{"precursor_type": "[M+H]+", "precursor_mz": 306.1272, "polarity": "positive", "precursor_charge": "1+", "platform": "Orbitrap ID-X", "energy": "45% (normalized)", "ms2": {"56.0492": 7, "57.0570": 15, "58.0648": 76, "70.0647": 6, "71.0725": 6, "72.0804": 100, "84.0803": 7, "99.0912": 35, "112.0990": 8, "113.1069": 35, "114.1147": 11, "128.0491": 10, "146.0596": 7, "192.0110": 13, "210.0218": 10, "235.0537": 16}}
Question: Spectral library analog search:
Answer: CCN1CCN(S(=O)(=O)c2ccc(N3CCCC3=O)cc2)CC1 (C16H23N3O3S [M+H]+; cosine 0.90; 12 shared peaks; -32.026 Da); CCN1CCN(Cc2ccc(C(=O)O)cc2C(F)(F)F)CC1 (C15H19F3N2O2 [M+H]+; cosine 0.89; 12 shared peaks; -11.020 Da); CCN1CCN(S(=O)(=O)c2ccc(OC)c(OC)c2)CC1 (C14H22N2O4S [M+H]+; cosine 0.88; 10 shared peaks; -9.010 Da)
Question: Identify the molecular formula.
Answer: C15H19N3O2S
Question: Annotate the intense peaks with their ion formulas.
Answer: 235.0537 C11H11N2O2S+, 192.0110 C9H6NO2S+, 114.1147 C6H14N2+, 113.1069 C6H13N2+, 99.0912 C5H11N2+, 72.0804 C4H10N+, 58.0648 C3H8N+, 57.0570 C3H7N+
Question: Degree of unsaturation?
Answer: 8
Question: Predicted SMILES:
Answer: CCN1CCN(S(=O)(=O)c2cccc3cccnc23)CC1
